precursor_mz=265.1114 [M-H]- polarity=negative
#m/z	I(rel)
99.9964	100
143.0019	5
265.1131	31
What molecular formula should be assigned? C14H19ClN2O
What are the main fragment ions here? 143.0019 C5H4ClN2O-; 99.9964 C4H3ClN-
Which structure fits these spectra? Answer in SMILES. CC(NC(=O)c1cc(Cl)c[nH]1)C1CC2CCC1C2
MS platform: Bruker timsTOF Pro 2
Energy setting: 40 eV
Collision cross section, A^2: 168.6
